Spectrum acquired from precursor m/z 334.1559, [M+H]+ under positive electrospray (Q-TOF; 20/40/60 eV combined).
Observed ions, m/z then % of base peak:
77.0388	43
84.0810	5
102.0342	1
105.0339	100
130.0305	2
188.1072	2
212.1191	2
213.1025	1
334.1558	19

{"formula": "C20H19N3O2", "smiles": "N#Cc1cccc(C(=O)NC2CCCN(C(=O)c3ccccc3)C2)c1", "name": "N-(1-benzoylpiperidin-3-yl)-3-cyanobenzamide"}
